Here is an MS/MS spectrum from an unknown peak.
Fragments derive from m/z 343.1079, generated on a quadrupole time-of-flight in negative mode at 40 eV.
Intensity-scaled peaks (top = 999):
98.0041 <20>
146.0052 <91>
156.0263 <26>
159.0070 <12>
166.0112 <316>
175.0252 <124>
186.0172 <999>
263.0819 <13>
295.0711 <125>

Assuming [M-H]-, subtracting the adduct gives 343.1079 + 1.0073 = 344.1152 Da for the neutral.
Elemental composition C16H16F4N2O2 (+1.1 ppm, RDBE 8), picked from 81 formulas within 10 ppm.
Product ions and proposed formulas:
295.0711 C14H10F3N2O2-, loss of C2H5F
186.0172 C8H3F3NO-, loss of C8H12FNO
166.0112 C8H2F2NO-, loss of C8H13F2NO
With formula C16H16F4N2O2, the structure that explains the spectrum is O=C(Nc1cc(C(F)(F)F)ccc1F)C1CCCN1C(=O)C1CC1.
